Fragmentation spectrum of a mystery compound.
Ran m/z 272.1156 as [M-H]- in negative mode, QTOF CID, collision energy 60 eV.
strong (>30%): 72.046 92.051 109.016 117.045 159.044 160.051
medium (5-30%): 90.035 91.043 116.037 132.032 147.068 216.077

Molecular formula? C13H15N5O2. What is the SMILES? CCC(=O)Nc1cccc(C(=O)Nc2ncnn2C)c1. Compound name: N-(1-methyl-1H-1,2,4-triazol-5-yl)-3-propanamidobenzamide.
